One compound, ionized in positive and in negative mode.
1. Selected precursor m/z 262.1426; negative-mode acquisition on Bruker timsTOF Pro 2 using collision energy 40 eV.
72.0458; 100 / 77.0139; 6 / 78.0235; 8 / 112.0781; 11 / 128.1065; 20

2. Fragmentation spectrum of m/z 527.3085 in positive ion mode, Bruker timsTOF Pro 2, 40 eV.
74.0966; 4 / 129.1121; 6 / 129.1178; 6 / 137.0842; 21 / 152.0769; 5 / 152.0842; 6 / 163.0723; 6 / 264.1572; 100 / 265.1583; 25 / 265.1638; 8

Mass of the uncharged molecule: 263.1499 from 262.1426 as [M-H]-, 263.1506 from 527.3085 as [2M+H]+.
1. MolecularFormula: C11H17N7O
2. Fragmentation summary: from the [2M+H]+ precursor, 264.1572 C11H18N7O+, 163.0723 C6H7N6+, 74.0966 C4H12N+
3. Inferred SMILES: CC(Nc1ccc2nnnn2n1)C(=O)NC(C)(C)C
